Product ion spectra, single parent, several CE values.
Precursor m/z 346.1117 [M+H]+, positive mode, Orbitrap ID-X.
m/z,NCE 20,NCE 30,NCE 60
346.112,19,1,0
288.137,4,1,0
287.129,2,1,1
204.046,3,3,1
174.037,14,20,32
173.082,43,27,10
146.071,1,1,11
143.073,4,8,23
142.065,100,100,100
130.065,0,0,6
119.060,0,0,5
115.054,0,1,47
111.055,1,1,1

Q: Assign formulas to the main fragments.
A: 174.037 C10H8NS+, 173.082 C9H9N4+, 143.073 C10H9N+, 142.065 C10H8N+
Q: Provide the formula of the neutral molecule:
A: C19H15N5S
Q: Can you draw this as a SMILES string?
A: Cn1c2ccccc2n2c(SCc3cnc4ccccc4c3)nnc12
